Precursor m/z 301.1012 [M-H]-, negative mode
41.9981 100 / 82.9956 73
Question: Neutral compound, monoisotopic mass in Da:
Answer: 302.1089
Question: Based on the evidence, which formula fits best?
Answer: C16H18N2O2S
Question: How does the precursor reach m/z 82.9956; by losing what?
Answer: C12H14N2O2
Question: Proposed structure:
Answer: CCc1ccc(C(=O)NCCNC(=O)c2cccs2)cc1
Question: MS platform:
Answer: Orbitrap ID-X
Question: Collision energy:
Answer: NCE 60%
